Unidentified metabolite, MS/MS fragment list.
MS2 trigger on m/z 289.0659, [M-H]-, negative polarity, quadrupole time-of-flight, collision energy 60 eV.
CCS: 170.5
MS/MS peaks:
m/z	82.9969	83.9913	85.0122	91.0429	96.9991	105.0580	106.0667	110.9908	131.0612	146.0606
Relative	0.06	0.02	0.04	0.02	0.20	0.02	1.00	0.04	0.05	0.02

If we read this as [M-H]-, the neutral should be 289.0659 + 1.0073 = 290.0732 Da.
Formula: C14H14N2O3S, +2.3 ppm, RDBE 9 (one of 54 candidates at 10 ppm).
Product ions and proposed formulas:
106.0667 C7H8N-, loss of C7H5NO3S
96.9991 C4H3NS-, loss of C10H10NO3
82.9969 C4H3S-, loss of C10H10N2O3
Fragment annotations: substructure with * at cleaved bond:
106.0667 *Nc1ccc(*)c(C)c1
96.9991 *Cc1cscn1
Compound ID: 2-methyl-4-[3-(1,3-thiazol-4-yl)propanamido]benzoic acid; molecular formula C14H14N2O3S; SMILES Cc1cc(NC(=O)CCc2cscn2)ccc1C(=O)O
